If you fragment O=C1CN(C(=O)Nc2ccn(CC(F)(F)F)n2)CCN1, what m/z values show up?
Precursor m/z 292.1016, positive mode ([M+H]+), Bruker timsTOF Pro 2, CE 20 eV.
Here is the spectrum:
strong (>30%): 292.102 [C10H13F3N5O2+] 99.056 [C4H7N2O+] 264.108 [C9H13F3N5O+] 192.039 [C6H5F3N3O+] 101.071 [C4H9N2O+]
medium (5-30%): 127.051 [C5H7N2O2+] 235.081 [C8H10F3N4O+] 73.077 [C3H9N2+] 166.060 [C5H7F3N3+] 275.075 [C10H10F3N4O2+] 178.060 [C8H8N3O2+] 246.096 [C9H11F3N5+]
